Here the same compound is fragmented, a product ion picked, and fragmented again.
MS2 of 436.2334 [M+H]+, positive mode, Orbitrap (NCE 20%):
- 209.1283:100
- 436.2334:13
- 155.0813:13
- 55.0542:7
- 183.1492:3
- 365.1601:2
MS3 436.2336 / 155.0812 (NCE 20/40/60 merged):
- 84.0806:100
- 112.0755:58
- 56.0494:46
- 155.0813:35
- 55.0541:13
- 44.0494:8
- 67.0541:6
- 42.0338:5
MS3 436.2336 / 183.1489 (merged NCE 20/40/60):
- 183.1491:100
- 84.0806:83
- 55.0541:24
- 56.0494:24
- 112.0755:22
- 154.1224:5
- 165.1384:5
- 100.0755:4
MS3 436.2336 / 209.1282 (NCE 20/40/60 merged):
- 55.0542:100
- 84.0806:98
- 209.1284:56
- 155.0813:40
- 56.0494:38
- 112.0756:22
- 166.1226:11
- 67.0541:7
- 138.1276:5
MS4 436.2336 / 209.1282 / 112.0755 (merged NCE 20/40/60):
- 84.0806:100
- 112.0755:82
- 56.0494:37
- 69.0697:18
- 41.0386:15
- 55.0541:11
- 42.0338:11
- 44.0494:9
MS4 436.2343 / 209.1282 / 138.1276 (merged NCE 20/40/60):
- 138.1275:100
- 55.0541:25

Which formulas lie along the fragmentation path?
C24H30N5O3+, minus C17H19N3O gives C7H11N2O2+
C24H30N5O3+, minus C14H11N3O2 gives C10H19N2O+
C24H30N5O3+, minus C13H13N3O gives C11H17N2O2+, minus C5H7NO gives C6H10NO+
C24H30N5O3+, minus C13H13N3O gives C11H17N2O2+, minus C2HNO2 gives C9H16N+
Formula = C24H29N5O3
Smiles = O=C(Nc1ccccc1)Nc1ccc(NC(=O)N2CCCC(C(=O)NCC3CC3)C2)cc1
Name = N3-(CYCLOPROPYLMETHYL)-N1-{4-[(PHENYLCARBAMOYL)AMINO]PHENYL}PIPERIDINE-1,3-DICARBOXAMIDE
